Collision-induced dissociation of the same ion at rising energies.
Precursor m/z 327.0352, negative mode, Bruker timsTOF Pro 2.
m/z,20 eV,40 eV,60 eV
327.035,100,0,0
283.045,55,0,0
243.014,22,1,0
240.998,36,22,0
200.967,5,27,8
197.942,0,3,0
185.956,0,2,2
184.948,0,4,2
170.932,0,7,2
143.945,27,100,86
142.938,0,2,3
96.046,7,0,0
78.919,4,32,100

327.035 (C13H16BrN2O3-) rules the low-energy spectrum, and 78.919 (Br-) rules the high-energy one.
Q: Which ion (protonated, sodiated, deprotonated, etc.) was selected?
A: [M-H]-
Q: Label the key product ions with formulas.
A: 283.045 C12H16BrN2O-; 243.014 C9H12BrN2O-; 240.998 C9H10BrN2O-; 200.967 C6H6BrN2O-; 143.945 C4H3BrN-; 78.919 Br-
Q: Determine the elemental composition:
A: C13H17BrN2O3
Q: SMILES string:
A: C(=O)(O)CN(C(=O)c1cc(Br)cn1C(C)C)C1CC1
